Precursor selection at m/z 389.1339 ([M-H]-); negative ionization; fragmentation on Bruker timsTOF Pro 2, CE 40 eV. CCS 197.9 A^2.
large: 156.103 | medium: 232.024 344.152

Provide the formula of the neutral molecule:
C20H23FN2O3S
Inferred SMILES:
c1cc(Cc2nc(CC(=O)N3CCCC(CCC(=O)O)C3)cs2)ccc1F
